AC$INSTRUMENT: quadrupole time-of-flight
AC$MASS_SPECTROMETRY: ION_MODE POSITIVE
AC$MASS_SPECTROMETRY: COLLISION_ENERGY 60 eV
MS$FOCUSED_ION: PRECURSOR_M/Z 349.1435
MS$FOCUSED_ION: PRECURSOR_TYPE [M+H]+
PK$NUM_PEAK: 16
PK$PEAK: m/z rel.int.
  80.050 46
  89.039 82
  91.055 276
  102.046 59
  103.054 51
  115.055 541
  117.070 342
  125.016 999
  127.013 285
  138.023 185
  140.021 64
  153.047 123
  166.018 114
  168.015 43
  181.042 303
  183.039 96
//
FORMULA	C17H21ClN4O2
RDBE	9
SMILES	COC1CN(C(=O)c2ccc(C(C)C)c(Cl)c2)CC1c1c[nH]nn1
